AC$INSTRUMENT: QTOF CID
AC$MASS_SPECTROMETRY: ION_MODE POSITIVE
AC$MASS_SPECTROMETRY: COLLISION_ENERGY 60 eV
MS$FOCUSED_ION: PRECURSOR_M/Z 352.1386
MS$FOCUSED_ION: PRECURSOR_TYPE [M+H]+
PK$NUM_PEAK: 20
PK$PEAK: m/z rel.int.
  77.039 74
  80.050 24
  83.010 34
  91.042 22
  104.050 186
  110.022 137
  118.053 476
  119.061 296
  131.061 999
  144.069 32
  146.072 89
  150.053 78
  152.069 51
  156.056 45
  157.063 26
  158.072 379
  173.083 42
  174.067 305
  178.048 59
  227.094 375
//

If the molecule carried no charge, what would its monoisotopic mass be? 351.1307. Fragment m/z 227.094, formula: C12H11N4O+. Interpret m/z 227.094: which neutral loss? C4H6F3N. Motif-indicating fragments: 77.039 = phenyl. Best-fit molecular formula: C16H16F3N5O. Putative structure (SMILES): FC(F)(F)CN1CCC(c2nc(Cn3cnc4ccccc43)no2)C1. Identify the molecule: 1-({5-[1-(2,2,2-trifluoroethyl)pyrrolidin-3-yl]-1,2,4-oxadiazol-3-yl}methyl)-1H-1,3-benzodiazole.
